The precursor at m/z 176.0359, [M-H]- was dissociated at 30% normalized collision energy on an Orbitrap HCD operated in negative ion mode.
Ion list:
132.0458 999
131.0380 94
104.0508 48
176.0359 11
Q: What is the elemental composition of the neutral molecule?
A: C9H7NO3
Q: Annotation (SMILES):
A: O=C(O)c1c[nH]c2cc(O)ccc12
